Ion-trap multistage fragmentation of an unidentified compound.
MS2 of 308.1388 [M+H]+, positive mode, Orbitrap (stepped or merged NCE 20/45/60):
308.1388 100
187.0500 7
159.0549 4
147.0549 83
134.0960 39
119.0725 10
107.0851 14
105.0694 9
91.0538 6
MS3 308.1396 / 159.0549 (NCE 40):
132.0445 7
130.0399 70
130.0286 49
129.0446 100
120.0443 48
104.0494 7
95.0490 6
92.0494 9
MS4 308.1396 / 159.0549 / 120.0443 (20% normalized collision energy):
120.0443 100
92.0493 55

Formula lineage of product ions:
C18H18N3O2+, minus C9H11NO gives C9H7N2O+, minus C2HN gives C7H6NO+
formula: C18H17N3O2
smiles: Cc1ccc(C)c(NC(=O)Cn2cnc3ccccc3c2=O)c1
